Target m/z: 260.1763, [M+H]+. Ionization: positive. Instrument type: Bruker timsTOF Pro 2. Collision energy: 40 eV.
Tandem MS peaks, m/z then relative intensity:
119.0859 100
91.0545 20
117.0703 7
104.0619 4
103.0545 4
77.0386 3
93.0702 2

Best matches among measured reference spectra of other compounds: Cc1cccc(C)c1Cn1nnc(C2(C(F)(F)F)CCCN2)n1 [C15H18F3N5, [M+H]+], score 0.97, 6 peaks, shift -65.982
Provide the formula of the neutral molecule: C15H21N3O
Structural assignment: CCCCc1nnc(NCc2c(C)cccc2C)o1
